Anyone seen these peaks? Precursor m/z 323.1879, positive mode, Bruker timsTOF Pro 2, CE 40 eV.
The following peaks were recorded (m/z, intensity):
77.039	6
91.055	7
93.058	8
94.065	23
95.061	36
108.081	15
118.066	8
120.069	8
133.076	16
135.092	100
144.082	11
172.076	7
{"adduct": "[M+H]+", "diagnostic_ions": "77.039 = phenyl", "formula": "C19H22N4O", "smiles": "Cc1ccc(-c2cc(CN3CCCC3c3cnn(C)c3)on2)cc1"}
